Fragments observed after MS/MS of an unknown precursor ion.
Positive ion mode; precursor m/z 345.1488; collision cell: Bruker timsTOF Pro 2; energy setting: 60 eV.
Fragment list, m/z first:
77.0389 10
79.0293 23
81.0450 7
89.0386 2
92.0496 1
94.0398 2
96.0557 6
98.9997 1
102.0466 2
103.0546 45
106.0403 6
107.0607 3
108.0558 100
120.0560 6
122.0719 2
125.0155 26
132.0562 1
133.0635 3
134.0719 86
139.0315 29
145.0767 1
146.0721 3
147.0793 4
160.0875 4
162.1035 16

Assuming [M+H]+, what neutral mass results? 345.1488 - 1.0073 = 344.1415 Da.
There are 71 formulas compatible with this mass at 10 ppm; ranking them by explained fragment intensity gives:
C16H20N6OS -1.2 ppm, 100%
C13H18F2N6O3 +2.0 ppm, 100%
C17H26Cl2N2O -2.0 ppm, 100%
C15H24N2O5S +2.7 ppm, 100%
C18H21ClN4O +3.3 ppm, 100%
Equally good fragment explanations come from C18H21ClN4O and C16H20N6OS. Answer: C18H21ClN4O, with +3.3 ppm error and RDBE 10.
Peak-by-peak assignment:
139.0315 C8H8Cl+, loss of C10H14N4O
134.0719 C7H8N3+, loss of C11H14ClNO
125.0155 C7H6Cl+, loss of C11H16N4O; chlorobenzyl
108.0558 C5H6N3+, loss of C13H16ClNO
106.0403 C5H4N3+, loss of C13H18ClNO
103.0546 C8H7+, loss of C10H15ClN4O
81.0450 C4H5N2+, loss of C14H17ClN2O
79.0293 C4H3N2+, loss of C14H19ClN2O
77.0389 C6H5+, loss of C12H17ClN4O; phenyl
Interpreted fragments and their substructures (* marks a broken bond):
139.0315 *CCc1ccccc1Cl
125.0155 *Cc1ccccc1Cl
103.0546 *CCc1ccccc1*
81.0450 *c1ncccn1
We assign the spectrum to 3-(2-chlorophenyl)-N-[1-(pyrimidin-2-yl)piperidin-4-yl]propanamide, formula C18H21ClN4O, SMILES O=C(CCc1ccccc1Cl)NC1CCN(c2ncccn2)CC1.
